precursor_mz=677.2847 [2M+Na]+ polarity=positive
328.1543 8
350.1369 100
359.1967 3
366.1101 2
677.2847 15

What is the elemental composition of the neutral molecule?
C19H21NO4
Which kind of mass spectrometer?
Bruker timsTOF Pro 2
Collision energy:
20 eV
CCS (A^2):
248.5
